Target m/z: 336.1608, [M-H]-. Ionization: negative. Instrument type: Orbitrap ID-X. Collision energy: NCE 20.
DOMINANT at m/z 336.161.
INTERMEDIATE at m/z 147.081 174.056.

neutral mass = 337.1678
candidate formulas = C21H23NO3 (+0.8 ppm), C11H21F2N7O3 (+2.0 ppm), C16H24ClN5O (+3.4 ppm); 19 CHNOPSFCl formulas within 5 ppm
formula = C21H23NO3
precursor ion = C21H22NO3-
smiles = COc1cccc(C2(NC(=O)C3CCCc4c(O)cccc43)CC2)c1
